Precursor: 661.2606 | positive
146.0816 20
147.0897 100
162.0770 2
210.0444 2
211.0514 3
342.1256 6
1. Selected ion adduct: [2M+Na]+
2. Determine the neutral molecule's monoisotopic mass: 319.1354
3. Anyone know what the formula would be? C16H21N3O2S
4. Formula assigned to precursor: C32H42N6NaO4S2+
5. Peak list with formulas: 147.0897 C7H12N2Na+
6. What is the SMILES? Cc1cccc2c1N(S(=O)(=O)c1cn(CC(C)C)cn1)CC2
7. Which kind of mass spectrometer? Bruker timsTOF Pro 2
8. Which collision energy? 60 eV
9. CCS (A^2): 253.7
